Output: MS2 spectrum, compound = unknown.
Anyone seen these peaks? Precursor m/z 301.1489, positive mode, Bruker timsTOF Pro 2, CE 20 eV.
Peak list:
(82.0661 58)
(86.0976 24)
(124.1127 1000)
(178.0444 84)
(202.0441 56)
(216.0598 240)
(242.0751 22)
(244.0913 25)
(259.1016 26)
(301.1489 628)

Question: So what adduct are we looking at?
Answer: [M+H]+
Question: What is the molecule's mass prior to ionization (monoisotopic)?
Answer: 300.1409
Question: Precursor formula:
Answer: C16H21N4S+
Question: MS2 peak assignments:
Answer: 216.0598 C11H10N3S+; 202.0441 C10H8N3S+; 178.0444 C8H8N3S+; 124.1127 C8H14N+; 82.0661 C5H8N+
Question: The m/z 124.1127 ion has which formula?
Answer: C8H14N+
Question: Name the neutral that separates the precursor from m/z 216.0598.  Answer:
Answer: C5H11N
Question: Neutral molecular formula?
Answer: C16H20N4S
Question: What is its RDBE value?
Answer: 9
Question: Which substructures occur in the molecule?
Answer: tertiary amine, pyrrolidine, thiophene
Question: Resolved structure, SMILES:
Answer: CC1CC(Nc2cncc(-c3cccs3)n2)CN1C1CC1
